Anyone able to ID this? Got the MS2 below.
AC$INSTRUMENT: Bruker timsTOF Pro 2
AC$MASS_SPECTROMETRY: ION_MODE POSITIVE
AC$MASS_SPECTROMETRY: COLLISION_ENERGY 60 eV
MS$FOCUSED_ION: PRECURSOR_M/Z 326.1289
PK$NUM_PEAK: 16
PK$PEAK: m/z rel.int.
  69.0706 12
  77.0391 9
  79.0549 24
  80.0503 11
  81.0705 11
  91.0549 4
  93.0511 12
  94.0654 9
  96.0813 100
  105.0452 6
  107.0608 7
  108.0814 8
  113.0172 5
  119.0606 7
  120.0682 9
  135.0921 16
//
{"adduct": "[M+H]+", "formula": "C13H19N5O3S", "smiles": "CC(C)c1nc(NS(=O)(=O)c2cn3c(n2)CCCC3C)no1"}
